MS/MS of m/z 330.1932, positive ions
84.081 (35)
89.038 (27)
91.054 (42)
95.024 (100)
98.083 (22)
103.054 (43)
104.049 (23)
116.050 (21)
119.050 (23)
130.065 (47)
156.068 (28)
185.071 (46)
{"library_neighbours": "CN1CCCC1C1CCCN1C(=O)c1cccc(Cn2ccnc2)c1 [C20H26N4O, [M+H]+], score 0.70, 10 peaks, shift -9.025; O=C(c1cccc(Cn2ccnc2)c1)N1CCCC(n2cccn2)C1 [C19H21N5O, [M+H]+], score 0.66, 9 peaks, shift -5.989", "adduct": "[M+H]+", "formula": "C17H23N5O2", "fragments": "185.071 C11H9N2O+, 130.065 C9H8N+, 95.024 C4H3N2O+", "smiles": "CN1CCN(CCOc2ccc(NC(=O)c3cnc[nH]3)cc2)CC1", "instrument": "Bruker timsTOF Pro 2", "collision_energy": "60 eV", "ccs": "173.2"}
